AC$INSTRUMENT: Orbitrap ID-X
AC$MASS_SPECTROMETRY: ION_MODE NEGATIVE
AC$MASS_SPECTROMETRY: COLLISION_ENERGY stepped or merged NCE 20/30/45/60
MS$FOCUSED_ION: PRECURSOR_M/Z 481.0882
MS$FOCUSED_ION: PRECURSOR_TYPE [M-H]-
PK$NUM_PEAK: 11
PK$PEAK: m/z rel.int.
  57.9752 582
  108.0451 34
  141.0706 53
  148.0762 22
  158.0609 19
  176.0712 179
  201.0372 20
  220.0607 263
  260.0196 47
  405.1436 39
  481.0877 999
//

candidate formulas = C20H26F3O4PS2 (-1.5 ppm), C14H23ClF3N4O7P (+2.0 ppm), C24H22N2O5S2 (-3.2 ppm), C20H19FN2O11 (-3.8 ppm), C15H19FN4O13 (+4.6 ppm); 241 CHNOPSFCl formulas within 5 ppm
formula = C24H22N2O5S2
precursor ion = C24H21N2O5S2-
groups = carboxylic acid; amide; lactam; phenol; thioether; benzene ring
smiles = CC(=Cc1ccccc1)C=C1SC(=S)N(CCCC(=O)Nc2ccc(C(=O)O)c(O)c2)C1=O
